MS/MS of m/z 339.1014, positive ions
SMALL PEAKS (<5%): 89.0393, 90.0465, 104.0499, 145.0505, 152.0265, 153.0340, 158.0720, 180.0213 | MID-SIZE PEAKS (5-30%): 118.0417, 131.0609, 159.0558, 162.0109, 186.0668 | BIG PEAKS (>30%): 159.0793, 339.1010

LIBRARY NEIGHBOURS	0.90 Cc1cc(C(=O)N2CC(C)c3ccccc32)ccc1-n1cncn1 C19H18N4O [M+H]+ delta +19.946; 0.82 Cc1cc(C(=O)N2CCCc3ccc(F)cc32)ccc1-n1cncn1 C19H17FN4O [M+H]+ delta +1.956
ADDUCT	[M+H]+
CANDIDATE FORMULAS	C18H15ClN4O (+2.0 ppm), C16H20ClN2O2P (-2.9 ppm), C17H20Cl2N2O (-3.4 ppm), C13H15ClF4N4 (+5.9 ppm), C13H17F3N2O3S (+8.7 ppm); 93 CHNOPSFCl formulas within 10 ppm
FORMULA	C18H15ClN4O
FRAGMENTS	186.0668 C10H8N3O+, 180.0213 C9H7ClNO+, 162.0109 C9H5ClN+, 152.0265 C8H7ClN+
SMILES	Cc1cc(C(=O)N2CCc3c(Cl)cccc32)ccc1-n1cncn1
INSTRUMENT	Bruker timsTOF Pro 2
COLLISION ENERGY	40 eV
CCS	193.3
